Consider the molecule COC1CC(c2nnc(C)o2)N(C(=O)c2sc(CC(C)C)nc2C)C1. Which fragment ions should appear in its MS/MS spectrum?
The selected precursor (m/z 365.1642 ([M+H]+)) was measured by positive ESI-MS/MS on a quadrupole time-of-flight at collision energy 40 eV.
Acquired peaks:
140.017;5% 154.069;49% 182.064;100% 225.070;5%
